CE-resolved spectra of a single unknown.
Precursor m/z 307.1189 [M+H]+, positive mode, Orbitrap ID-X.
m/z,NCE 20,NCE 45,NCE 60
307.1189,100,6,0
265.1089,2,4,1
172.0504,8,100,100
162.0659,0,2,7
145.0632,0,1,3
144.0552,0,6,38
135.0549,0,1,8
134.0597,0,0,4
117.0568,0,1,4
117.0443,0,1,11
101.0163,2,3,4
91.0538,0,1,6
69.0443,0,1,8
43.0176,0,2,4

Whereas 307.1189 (C17H15N4O2+) is the most intense fragment under gentle conditions, 172.0504 (C9H6N3O+) prevails under harsh ones.
Formula: C17H14N4O2
Smiles: c1ccc(C(C)=O)cc1NC(=O)c1ccc(-n2cccn2)nc1
